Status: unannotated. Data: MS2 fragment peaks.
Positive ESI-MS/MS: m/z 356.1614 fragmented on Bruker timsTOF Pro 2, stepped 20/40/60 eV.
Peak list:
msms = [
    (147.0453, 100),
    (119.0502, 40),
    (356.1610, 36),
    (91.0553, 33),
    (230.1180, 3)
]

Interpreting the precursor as [M+H]+ gives M = 356.1614 - 1.0073, i.e. 355.1541 Da.
At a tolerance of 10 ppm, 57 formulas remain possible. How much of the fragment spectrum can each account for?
C16H22FN3O5 -0.6 ppm, 100%
C12H21N9O2S +0.7 ppm, 100%
C17H26NO5P -2.1 ppm, 100%
C19H21N3O4 +2.6 ppm, 100%
Result: C19H21N3O4 (+2.6 ppm, RDBE 11). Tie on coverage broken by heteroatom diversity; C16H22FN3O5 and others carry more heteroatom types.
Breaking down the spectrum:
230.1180 C14H16NO2+, loss of C5H6N2O2
147.0453 C9H7O2+, loss of C10H15N3O2
119.0502 C8H7O+, loss of C11H15N3O3
91.0553 C7H7+, loss of C12H15N3O4; benzyl/tropylium
Which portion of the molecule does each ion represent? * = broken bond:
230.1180 *C1CCN(C(=O)c2ccc3c(c2)COC3)CC1
147.0453 *C(=O)c1ccc2c(c1)COC2
119.0502 *c1ccc2c(c1)COC2
All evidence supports C19H21N3O4 with the connectivity Cc1cc(C(=O)NC2CCN(C(=O)c3ccc4c(c3)COC4)CC2)no1.
